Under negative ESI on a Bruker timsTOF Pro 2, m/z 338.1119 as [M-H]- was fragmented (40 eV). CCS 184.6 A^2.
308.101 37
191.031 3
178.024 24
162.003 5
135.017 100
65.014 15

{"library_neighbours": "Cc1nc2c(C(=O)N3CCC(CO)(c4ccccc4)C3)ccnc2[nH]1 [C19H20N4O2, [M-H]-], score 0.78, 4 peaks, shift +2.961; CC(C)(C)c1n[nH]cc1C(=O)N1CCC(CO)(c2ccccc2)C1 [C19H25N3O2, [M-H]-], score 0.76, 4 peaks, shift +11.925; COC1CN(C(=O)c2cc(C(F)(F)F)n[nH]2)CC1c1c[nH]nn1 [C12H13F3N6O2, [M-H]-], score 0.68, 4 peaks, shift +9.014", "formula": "C16H16F3N3O2", "neutral_losses": "CH2O (formaldehyde) to 308.101", "smiles": "O=C(c1cc(C(F)(F)F)n[nH]1)N1CCC(CO)(c2ccccc2)C1"}
